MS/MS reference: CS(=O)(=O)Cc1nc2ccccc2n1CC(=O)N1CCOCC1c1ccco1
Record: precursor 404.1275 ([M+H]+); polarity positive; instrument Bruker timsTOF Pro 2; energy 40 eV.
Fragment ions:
intense (> 30 %)	146.084 [C9H10N2+]
moderate (5–30 %)	131.061 [C8H7N2+], 132.068 [C8H8N2+], 133.076 [C8H9N2+], 152.071 [C8H10NO2+], 173.071 [C10H9N2O+]
faint (≤ 5 %)	145.076 [C9H9N2+], 163.063 [C9H9NO2+], 202.098 [C11H12N3O+], 214.098 [C12H12N3O+], 296.139 [C17H18N3O2+], 324.135 [C18H18N3O3+]
